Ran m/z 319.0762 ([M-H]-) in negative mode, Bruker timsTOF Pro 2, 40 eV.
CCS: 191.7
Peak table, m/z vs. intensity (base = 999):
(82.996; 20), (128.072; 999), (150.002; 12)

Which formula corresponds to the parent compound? C15H16N2O4S. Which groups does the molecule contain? carboxylic acid, amide, piperidine, thiophene. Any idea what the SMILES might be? O=C(O)C1CCCCN1C(=O)Cc1coc(-c2cccs2)n1.
